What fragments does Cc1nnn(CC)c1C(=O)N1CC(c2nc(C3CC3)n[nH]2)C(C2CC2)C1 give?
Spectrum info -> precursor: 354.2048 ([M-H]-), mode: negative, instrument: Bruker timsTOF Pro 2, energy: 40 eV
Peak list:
strong (>30%): 354.205 [C18H24N7O-] 217.146 [C12H17N4-] 215.130 [C12H15N4-] 188.120 [C11H14N3-] 174.104 [C10H12N3-]
medium (5-30%): 186.103 [C11H12N3-] 186.091 172.087 [C10H10N3-] 134.073 [C7H8N3-] 121.065 [C8H9O-]
weak (<5%): 326.172 [C16H20N7O-] 255.161 243.127 [C13H15N4O-] 213.114 [C12H13N4-] 200.122 185.083 [C10H9N4-] 105.046 [C6H5N2-]
